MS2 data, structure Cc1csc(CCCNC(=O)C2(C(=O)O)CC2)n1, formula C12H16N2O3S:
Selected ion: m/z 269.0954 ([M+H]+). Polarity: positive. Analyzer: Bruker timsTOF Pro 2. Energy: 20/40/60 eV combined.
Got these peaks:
MAJOR (>30%):
269.096	140.053
MODERATE (5-30%):
225.106	157.080	113.025	112.022	95.013
MINOR (<5%):
142.049
Ion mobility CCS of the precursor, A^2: 158.4
